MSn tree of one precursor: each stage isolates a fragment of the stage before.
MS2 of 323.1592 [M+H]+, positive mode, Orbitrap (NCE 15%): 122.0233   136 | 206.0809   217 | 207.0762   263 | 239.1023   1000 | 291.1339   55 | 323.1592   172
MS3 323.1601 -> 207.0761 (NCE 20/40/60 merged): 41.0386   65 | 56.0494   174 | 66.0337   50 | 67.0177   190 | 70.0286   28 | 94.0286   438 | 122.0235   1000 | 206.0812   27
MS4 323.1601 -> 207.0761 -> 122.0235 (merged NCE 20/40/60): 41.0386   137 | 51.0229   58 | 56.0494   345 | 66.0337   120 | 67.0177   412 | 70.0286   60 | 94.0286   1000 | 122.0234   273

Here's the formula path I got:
C16H23N2O5+ -(C6H12O2)-> C10H11N2O3+ -(C4H7NO)-> C6H4NO2+
Deduce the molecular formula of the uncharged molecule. C16H22N2O5. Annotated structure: COC(=O)CCCNC(=O)c1ccnc(OC2CCOCC2)c1.
